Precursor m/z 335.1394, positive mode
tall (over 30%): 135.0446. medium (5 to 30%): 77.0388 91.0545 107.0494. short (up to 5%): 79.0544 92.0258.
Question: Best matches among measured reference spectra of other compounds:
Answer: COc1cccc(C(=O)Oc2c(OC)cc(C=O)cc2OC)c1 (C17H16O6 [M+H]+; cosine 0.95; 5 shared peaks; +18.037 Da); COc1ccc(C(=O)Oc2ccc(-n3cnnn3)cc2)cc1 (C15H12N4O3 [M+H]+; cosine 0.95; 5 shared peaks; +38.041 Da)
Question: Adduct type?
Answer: [M+H]+
Question: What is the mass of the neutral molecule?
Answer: 334.1317
Question: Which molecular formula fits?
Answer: C20H18N2O3
Question: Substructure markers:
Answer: 135.0446 = methylenedioxybenzyl or methoxybenzoyl; 91.0545 = benzyl/tropylium; 77.0388 = phenyl
Question: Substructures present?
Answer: amide; methoxy; benzene ring; pyridine
Question: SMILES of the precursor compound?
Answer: COc1ccc(C(=O)Nc2cccn(Cc3ccccc3)c2=O)cc1
Question: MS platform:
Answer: Bruker timsTOF Pro 2
Question: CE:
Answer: 40 eV
Question: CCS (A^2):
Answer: 182.3
